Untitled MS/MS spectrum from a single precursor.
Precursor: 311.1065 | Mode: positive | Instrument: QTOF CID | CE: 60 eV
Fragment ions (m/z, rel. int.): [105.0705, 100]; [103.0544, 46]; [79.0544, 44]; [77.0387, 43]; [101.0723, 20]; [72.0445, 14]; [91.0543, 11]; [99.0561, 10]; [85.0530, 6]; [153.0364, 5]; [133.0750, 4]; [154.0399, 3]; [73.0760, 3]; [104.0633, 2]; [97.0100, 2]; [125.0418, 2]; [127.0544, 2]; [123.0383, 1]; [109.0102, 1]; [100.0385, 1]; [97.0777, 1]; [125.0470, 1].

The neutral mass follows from [M+H]+ as 311.1065 - 1.0073 = 310.0992 Da.
55 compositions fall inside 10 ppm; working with C14H18N2O4S (+1.6 ppm; RDBE 7).
Given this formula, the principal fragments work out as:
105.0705 C8H9+, loss of C6H10N2O4S
103.0544 C8H7+, loss of C6H12N2O4S
101.0723 C4H9N2O+, loss of C10H10O3S
77.0387 C6H5+, loss of C8H14N2O4S; phenyl
72.0445 C3H6NO+, loss of C11H13NO3S
Match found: C14H18N2O4S / Cc1ccc(S(=O)(=O)CC(=O)N2CCNC(=O)C2)cc1C
